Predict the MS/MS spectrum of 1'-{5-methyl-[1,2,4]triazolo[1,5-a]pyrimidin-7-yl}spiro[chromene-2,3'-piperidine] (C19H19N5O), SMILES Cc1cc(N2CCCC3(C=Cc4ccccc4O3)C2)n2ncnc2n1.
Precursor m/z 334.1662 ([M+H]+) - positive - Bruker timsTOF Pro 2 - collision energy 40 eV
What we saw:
mass	INTENSITY	assignment
129.0704	7	C10H9+
150.0777	9	C6H8N5+
157.0652	19	C11H9O+
162.0780	100	C7H8N5+
185.0964	5	C13H13O+
199.0871	6
200.1026	5
289.1089	7	C17H13N4O+
306.1357	16	C17H16N5O+
307.1453	7	C17H17N5O+
334.1667	40	C19H20N5O+
Ion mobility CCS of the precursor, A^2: 170.2
